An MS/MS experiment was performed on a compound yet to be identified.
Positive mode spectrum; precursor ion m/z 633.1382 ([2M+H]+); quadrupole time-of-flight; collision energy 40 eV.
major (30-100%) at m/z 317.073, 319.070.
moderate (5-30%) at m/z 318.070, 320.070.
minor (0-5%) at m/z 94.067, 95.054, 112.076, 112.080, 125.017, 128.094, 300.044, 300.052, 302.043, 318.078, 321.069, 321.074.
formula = C13H17ClN2O3S
smiles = Cc1c(Cl)cccc1S(=O)(=O)NCC1(C)CCC(=O)N1
